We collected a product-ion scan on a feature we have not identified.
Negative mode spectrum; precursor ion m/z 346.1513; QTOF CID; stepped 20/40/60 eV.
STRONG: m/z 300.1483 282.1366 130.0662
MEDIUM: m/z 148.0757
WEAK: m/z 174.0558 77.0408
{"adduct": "[M+HCOO]-", "neutral_mass": "301.1539", "fragments": "300.1483 C15H18N5O2-; 282.1366 C15H16N5O-; 148.0757 C9H10NO-; 130.0662 C9H8N-", "formula": "C15H19N5O2", "rdbe": "9", "smiles": "O=C(NCCCn1cncn1)NC1c2ccccc2CC1O"}
